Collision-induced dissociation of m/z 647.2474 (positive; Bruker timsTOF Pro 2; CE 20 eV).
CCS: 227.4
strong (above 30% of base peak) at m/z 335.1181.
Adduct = [2M+Na]+
Formula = C15H18F2N2O3
